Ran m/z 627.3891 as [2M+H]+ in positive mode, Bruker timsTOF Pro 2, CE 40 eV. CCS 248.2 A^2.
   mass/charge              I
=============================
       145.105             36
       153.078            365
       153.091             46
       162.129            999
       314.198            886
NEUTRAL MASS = 313.1903
FORMULA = C17H23N5O
PRECURSOR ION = C34H47N10O2+
FRAGMENTS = 314.198 C17H24N5O+; 162.129 C11H16N+; 153.078 C6H9N4O+
RDBE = 9
SMILES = CCc1ccc2c(c1)CCN(C(=O)NCc1cn(CC)nn1)C2
